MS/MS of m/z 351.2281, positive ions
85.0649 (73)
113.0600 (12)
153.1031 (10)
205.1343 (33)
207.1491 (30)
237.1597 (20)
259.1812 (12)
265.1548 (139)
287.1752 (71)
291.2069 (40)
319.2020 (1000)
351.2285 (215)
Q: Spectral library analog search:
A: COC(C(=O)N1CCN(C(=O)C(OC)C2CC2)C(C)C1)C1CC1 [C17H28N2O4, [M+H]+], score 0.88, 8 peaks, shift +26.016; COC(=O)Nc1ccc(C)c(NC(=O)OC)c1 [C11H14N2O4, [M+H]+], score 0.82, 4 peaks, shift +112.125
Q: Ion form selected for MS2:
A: [M+H]+
Q: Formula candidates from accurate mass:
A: C19H30N2O4 (+0.8 ppm), C20H26N6 (-3.1 ppm), C12H27FN8O3 (+5.2 ppm), C17H29F3N2O2 (+7.7 ppm); 26 CHNOPSFCl formulas within 10 ppm
Q: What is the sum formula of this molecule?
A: C19H30N2O4
Q: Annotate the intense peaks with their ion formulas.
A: 319.2020 C18H27N2O3+; 291.2069 C17H27N2O2+; 287.1752 C17H23N2O2+; 265.1548 C14H21N2O3+; 207.1491 C12H19N2O+; 205.1343 C12H17N2O+; 85.0649 C5H9O+
Q: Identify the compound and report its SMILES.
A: COC(C(=O)N1CC2CCCN(C(=O)C(OC)C3CC3)C2C1)C1CC1
Q: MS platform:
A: Bruker timsTOF Pro 2
Q: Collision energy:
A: 20 eV
Q: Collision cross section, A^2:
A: 183.9
